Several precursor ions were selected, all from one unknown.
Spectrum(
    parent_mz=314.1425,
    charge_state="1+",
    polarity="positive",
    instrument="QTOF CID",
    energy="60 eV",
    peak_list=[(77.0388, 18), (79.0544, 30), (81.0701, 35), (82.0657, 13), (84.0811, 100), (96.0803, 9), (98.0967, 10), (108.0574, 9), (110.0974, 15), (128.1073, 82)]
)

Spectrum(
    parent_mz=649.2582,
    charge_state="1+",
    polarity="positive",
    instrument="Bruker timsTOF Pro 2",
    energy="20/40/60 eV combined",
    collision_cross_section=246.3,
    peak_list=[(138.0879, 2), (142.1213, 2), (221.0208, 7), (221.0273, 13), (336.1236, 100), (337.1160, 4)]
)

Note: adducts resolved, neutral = 313.1352 from 314.1425 as [M+H]+; 313.1345 from 649.2582 as [2M+Na]+.
Formula:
C15H23NO4S
What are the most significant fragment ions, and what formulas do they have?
from the [2M+Na]+ precursor, 336.1236 C15H23NNaO4S+
Structure, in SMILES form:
COc1cccc(S(=O)(=O)CCN2CCCCC2CO)c1
